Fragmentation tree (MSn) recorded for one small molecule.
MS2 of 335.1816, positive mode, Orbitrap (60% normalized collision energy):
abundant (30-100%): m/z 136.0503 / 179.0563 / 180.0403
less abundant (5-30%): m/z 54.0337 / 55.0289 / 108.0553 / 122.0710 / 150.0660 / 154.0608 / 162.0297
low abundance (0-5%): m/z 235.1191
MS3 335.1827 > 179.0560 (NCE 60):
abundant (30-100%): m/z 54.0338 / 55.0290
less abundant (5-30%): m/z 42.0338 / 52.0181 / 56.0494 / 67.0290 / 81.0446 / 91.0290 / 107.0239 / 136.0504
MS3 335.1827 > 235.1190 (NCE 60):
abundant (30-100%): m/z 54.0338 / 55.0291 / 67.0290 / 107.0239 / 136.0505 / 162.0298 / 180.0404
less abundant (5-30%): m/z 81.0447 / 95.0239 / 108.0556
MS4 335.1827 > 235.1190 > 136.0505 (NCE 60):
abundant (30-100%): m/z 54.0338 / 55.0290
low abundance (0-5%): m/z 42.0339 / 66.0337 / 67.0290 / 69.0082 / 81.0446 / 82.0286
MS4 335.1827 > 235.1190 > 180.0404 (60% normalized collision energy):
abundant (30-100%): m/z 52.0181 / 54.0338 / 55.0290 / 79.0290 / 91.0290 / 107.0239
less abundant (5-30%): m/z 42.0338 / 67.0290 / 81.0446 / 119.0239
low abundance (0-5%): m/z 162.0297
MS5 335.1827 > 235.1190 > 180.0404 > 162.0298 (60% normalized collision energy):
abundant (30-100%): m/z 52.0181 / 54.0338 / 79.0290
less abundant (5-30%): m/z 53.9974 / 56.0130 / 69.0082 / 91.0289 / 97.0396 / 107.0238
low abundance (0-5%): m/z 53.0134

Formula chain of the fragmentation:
C15H23N6O3+ -(C8H16N2O)-> C7H7N4O2+
C15H23N6O3+ -(C4H8N2O)-> C11H15N4O2+
Precursor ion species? [M+H]+
What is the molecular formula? C15H22N6O3
Which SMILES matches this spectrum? CCCCn1c(=O)[nH]c(=O)c2c1nc(CN1CCNC(=O)C1)n2C
